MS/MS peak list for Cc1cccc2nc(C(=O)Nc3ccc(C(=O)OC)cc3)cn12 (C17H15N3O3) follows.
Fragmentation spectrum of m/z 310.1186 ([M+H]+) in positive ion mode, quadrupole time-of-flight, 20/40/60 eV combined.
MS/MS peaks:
S (over 30%):
131.061, 159.056
M (5 to 30%):
77.039, 103.029, 104.050, 310.119
W (up to 5%):
78.034, 96.044, 196.071, 225.089, 292.108
Ion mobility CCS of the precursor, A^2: 172.7
